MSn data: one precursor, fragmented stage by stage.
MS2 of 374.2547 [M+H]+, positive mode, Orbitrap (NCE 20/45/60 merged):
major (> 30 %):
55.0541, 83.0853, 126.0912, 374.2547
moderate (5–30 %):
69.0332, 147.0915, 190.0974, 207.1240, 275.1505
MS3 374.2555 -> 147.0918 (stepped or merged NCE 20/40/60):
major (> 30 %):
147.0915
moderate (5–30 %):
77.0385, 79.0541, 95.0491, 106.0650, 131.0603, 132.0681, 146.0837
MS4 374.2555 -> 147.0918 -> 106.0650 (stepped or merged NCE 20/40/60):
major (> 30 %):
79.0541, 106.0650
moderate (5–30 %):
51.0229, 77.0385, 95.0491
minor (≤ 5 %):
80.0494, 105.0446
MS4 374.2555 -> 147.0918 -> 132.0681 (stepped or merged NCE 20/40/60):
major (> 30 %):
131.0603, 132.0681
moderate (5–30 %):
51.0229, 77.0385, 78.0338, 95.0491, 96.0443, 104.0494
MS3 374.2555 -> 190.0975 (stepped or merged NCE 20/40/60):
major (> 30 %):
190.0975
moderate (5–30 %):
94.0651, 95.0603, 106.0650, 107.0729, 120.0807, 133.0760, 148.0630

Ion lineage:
C20H32N5O2+ -(C11H21N3O2)-> C9H11N2+ -(C2H3N)-> C7H8N+
C20H32N5O2+ -(C11H21N3O2)-> C9H11N2+ -(CH3)-> C8H8N2+
C20H32N5O2+ -(C10H20N2O)-> C10H12N3O+
Q: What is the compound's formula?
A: C20H31N5O2
Q: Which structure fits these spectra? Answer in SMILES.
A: CC1CCN(C(=O)N2CC(CNC(=O)C3CC3)C(c3cncn3C)C2)CC1
